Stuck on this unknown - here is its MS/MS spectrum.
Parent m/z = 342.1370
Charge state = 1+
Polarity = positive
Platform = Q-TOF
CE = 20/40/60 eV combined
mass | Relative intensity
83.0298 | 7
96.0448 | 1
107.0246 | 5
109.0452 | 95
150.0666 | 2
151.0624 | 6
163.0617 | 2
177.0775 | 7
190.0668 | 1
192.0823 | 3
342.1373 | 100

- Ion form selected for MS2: [M+H]+
- Exact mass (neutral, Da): 341.1288
- Assignment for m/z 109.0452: C7H6F+
- Elemental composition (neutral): C17H16FN5O2
- RDBE: 12
- SMILES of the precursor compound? Cc1noc2ncnc(NC3CCN(Cc4ccc(F)cc4)C3=O)c12
- What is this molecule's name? 1-[(4-fluorophenyl)methyl]-3-({3-methyl-[1,2]oxazolo[5,4-d]pyrimidin-4-yl}amino)pyrrolidin-2-one
